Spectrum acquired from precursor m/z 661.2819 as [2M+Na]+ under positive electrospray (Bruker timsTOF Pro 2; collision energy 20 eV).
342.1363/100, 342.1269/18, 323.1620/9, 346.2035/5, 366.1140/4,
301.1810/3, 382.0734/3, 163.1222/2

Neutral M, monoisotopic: 319.1467. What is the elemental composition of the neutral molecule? C15H21N5OS. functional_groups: amide, tertiary amine, piperazine, imidazole, thiazole. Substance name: 4-(4-ethyl-1,3-thiazole-5-carbonyl)-1-methyl-2-(1-methyl-1H-imidazol-2-yl)piperazine. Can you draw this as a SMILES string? CCc1ncsc1C(=O)N1CCN(C)C(c2nccn2C)C1.
